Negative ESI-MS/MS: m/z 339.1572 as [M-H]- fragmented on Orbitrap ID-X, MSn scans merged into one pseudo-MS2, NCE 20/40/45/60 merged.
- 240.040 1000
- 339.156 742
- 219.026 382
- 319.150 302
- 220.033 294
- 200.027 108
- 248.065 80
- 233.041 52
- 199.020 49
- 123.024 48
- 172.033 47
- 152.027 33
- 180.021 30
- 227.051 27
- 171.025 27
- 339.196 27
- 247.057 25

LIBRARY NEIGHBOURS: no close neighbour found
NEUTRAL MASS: 340.1650
CANDIDATE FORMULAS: C17H28N2OS2 (+0.5 ppm), C19H23F3O2 (-1.6 ppm), C9H22ClFN10O (-1.7 ppm), C16H33ClOS2 (-4.9 ppm); 24 CHNOPSFCl formulas within 5 ppm
FORMULA: C19H23F3O2
NAME: (E/Z)-E64FC26
SMILES: CCCCCCCCC=C1C=C(C(F)(F)F)c2cc(O)c(O)cc21
